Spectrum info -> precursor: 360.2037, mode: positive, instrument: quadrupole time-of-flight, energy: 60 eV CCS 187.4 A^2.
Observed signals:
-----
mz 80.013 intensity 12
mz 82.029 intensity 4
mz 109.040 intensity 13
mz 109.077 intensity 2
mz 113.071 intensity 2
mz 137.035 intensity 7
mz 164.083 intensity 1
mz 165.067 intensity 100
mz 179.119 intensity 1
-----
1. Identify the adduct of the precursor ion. [M+H]+
2. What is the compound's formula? C18H25N5O3
3. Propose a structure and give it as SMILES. CCc1nnc(CC2CCC(NC(=O)c3nn4c(c3C)OCCC4)C2)o1
